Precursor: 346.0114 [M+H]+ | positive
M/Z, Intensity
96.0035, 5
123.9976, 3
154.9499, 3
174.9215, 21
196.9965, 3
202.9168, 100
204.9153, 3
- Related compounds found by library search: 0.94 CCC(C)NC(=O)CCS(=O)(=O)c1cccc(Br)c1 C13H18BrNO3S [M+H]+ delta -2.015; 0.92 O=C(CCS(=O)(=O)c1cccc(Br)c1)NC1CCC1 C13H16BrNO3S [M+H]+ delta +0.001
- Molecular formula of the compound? C13H16BrNO3S
- Precursor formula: C13H17BrNO3S+
- Top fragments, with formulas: 202.9168 C6H4BrOS+, 174.9215 C5H4BrS+, 96.0035 C5H4S+
- Substructure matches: amide, sulfone, benzene ring, aryl bromide
- Enter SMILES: c1cc(Br)ccc1S(=O)(=O)C(C)(C)C(=O)NC1CC1
- Which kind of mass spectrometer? Bruker timsTOF Pro 2
- CE: 40 eV
- Collision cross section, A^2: 167.4
